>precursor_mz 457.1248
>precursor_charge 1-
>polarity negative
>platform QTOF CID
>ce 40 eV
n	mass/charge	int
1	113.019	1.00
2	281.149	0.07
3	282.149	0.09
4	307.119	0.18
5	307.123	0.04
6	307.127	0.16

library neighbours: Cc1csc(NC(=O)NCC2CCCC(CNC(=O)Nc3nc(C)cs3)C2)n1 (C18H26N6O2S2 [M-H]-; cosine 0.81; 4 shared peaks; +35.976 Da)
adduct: [M+Cl]-
neutral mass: 422.1559
formula: C18H26N6O2S2
fragments: 307.123 C14H19N4O2S-, 113.019 C4H5N2S-
smiles: Cc1cnc(NC(=O)NCC2CCCC(CNC(=O)Nc3ncc(C)s3)C2)s1
